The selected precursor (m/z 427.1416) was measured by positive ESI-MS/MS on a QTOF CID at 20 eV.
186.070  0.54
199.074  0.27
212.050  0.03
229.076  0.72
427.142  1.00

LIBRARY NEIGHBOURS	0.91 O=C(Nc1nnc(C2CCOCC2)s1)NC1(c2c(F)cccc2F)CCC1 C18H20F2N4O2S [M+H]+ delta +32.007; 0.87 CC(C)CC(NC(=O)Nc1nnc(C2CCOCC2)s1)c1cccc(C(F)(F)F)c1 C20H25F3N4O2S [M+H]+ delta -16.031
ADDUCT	[M+H]+
CANDIDATE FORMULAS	C19H21F3N4O2S (+1.4 ppm), C18H29ClFO6P (-7.3 ppm), C23H24Cl2N4 (-8.2 ppm); 231 CHNOPSFCl formulas within 10 ppm
FORMULA	C19H21F3N4O2S
FRAGMENTS	199.074 C11H10F3+
GROUPS	urea, benzene ring, trifluoromethyl
SMILES	O=C(Nc1nnc(C2CCOCC2)s1)NC1(c2cccc(C(F)(F)F)c2)CCC1
NAME	1-[5-(oxan-4-yl)-1,3,4-thiadiazol-2-yl]-3-{1-[3-(trifluoromethyl)phenyl]cyclobutyl}urea
